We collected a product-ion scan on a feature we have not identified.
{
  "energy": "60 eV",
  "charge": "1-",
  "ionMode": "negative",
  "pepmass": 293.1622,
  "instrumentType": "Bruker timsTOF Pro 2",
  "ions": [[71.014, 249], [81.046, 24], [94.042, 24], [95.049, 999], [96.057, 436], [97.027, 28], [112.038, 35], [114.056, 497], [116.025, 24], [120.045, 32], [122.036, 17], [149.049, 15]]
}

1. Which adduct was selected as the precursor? [M-H]-
2. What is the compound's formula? C14H22N4O3
3. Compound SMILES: CCCCn1ncc(NC(=O)NC2CC(C(=O)O)C2)c1C
4. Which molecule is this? (1r,3r)-3-{[(1-butyl-5-methyl-1H-pyrazol-4-yl)carbamoyl]amino}cyclobutane-1-carboxylic acid
